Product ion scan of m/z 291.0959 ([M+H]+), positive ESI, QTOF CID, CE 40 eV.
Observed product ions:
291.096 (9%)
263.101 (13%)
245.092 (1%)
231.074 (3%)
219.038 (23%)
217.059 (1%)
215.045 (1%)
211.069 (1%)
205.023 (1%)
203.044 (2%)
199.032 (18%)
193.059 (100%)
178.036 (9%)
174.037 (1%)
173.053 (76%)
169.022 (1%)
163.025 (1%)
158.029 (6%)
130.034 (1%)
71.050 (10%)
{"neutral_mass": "290.0878", "fragments": "219.038 C8H6F3N2O2+, 193.059 C7H8F3N2O+, 173.053 C7H7F2N2O+", "formula": "C12H13F3N2O3", "groups": "amide; methoxy; pyridine; trifluoromethyl", "smiles": "COc1cc(C(F)(F)F)ncc1NC(=O)C1CCCO1", "name": "N-[4-methoxy-6-(trifluoromethyl)pyridin-3-yl]oxolane-2-carboxamide"}
